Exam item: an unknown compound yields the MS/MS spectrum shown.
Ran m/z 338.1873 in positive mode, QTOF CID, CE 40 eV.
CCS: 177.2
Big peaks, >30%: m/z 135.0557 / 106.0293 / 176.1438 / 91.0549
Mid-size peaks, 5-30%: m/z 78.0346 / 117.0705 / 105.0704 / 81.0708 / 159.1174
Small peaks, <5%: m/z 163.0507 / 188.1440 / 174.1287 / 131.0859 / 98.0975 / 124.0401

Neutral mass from [M+H]+: 338.1873 - 1.0073 = 337.1800 Da.
Of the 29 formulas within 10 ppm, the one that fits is C20H23N3O2 (+3.0 ppm, RDBE 11).
Sub-formulas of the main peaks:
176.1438 C12H18N+, loss of C8H6N2O2
159.1174 C12H15+, loss of C8H9N3O2
135.0557 C7H7N2O+, loss of C13H17NO
117.0705 C9H9+, loss of C11H15N3O2
106.0293 C6H4NO+, loss of C14H20N2O
105.0704 C8H9+, loss of C12H15N3O2
91.0549 C7H7+, loss of C13H17N3O2
81.0708 C6H9+, loss of C14H15N3O2
78.0346 C5H4N+, loss of C15H20N2O2
Proposed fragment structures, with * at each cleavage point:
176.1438 *N1CCCC(C)(c2ccccc2)C1
159.1174 *CCCC(C)(C*)c1ccccc1
135.0557 *CNC(=O)c1ccccn1
106.0293 *C(=O)c1ccccn1
Top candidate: N-[2-(3-methyl-3-phenylpiperidin-1-yl)-2-oxoethyl]pyridine-2-carboxamide, C20H23N3O2, SMILES CC1(c2ccccc2)CCCN(C(=O)CNC(=O)c2ccccn2)C1
